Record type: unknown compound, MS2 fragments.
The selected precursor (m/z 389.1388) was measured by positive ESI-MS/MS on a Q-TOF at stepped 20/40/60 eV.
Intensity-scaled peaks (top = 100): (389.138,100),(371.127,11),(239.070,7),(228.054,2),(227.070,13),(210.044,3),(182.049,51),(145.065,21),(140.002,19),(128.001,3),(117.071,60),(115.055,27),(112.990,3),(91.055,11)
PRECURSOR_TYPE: [M+H]+
Composition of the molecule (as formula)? C19H21ClN4O3
Canonical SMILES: O=C(NCC(Cc1ccccc1)C(=O)O)c1nc(N2CCCC2)ncc1Cl
